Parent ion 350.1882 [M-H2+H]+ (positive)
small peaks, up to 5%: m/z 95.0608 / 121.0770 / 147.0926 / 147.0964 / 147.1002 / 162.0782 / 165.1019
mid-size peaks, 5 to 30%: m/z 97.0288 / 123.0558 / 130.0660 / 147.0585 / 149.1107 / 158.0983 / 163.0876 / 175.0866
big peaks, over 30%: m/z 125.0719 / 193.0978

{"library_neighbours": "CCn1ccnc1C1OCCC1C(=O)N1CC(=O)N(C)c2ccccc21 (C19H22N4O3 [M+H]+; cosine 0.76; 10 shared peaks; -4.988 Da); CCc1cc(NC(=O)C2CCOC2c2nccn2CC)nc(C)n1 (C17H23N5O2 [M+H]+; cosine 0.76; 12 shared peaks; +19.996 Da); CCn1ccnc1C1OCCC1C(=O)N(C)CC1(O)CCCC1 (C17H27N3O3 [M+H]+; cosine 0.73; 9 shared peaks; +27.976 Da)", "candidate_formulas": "C12H27FN7O2P (+5.1 ppm), C21H25N3O2 (+5.4 ppm), C18H29ClF3N (+7.2 ppm), C13H24F3N7O (-8.2 ppm); 33 CHNOPSFCl formulas within 10 ppm", "formula": "C21H25N3O2", "smiles": "CCn1ccnc1C1OCCC1C(=O)N1Cc2ccccc2C2(CC2)C1", "instrument": "Bruker timsTOF Pro 2", "collision_energy": "40 eV", "ccs": "177.7"}
